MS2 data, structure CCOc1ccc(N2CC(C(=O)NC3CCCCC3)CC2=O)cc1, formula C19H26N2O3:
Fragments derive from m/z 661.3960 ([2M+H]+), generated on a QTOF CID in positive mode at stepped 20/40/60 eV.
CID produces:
150.092 ... 0.35,
182.118 ... 0.07,
249.124 ... 0.03,
331.202 ... 1.00
Collision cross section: 266.8
